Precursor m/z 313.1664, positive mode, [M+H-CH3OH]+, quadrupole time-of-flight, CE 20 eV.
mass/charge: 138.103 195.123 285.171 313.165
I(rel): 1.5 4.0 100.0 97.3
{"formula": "C18H24N4O3", "neutral_losses": "CO (carbon monoxide) to 285.171", "groups": "amide, methoxy, benzene ring, morpholine", "smiles": "CCCc1n[nH]c(C2CN(C(=O)C(OC)c3ccccc3)CCO2)n1"}
